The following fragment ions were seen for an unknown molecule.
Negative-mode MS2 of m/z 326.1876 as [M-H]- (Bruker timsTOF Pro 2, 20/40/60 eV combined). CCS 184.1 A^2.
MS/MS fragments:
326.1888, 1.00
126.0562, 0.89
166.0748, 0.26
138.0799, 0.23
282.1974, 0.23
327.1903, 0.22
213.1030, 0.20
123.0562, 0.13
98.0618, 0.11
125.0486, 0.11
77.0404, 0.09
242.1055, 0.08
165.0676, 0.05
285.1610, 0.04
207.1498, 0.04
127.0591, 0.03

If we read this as [M-H]-, the neutral should be 326.1876 + 1.0073 = 327.1949 Da.
The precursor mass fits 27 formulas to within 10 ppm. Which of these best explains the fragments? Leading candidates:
C10H27FN7O2P +0.3 ppm, 81%
C19H25N3O2 +0.6 ppm, 91%
C9H23F2N9O2 +1.8 ppm, 81%
C16H26FN3O3 -2.9 ppm, 80%
Best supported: C19H25N3O2, mass error +0.6 ppm, RDBE 9.
With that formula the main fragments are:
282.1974 C18H24N3-, loss of CO2
166.0748 C8H10N2O2-, loss of C11H14N
138.0799 C7H10N2O-, loss of C12H14NO
123.0562 C6H7N2O-, loss of C13H17NO
98.0618 C5H8NO-, loss of C14H16N2O
The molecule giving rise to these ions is Cc1noc(C(C)C)c1NC(=O)N1CCCCC1c1ccccc1 (C19H25N3O2).
